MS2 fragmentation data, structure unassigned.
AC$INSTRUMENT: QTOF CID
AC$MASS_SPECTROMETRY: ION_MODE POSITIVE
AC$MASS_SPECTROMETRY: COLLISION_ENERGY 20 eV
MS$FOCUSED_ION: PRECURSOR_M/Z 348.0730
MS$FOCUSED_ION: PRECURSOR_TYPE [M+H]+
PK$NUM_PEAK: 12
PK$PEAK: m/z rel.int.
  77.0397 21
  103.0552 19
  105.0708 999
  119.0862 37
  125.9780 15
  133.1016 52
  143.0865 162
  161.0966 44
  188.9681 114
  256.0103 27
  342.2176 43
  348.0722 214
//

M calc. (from [M+H]+): 348.0730 - 1.0073 = 347.0657 Da
With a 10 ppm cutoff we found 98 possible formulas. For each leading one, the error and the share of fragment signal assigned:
C10H14F4N3O4P -0.2 ppm, 97%
C14H18FNO4S2 -1.2 ppm, 97%
C13H14FNO9 +1.3 ppm, 97%
C17H17NO3S2 +2.1 ppm, 97%
Both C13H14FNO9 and C17H17NO3S2 rationalize the MS/MS pattern to the same extent, and the correct formula is C17H17NO3S2 (+2.1 ppm, RDBE 10).
So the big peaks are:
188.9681 C6H5O3S2+, loss of C11H13N
143.0865 C11H11+, loss of C6H7NO3S2
119.0862 C9H11+, loss of C8H7NO3S2
105.0708 C8H9+, loss of C9H9NO3S2
Annotation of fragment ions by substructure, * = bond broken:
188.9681 *C(=O)c1sccc1S(C)(=O)=O
105.0708 *Cc1ccc(C)cc1
The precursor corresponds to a C17H17NO3S2 species with structure C#CCN(Cc1ccc(C)cc1)C(=O)c1sccc1S(C)(=O)=O.
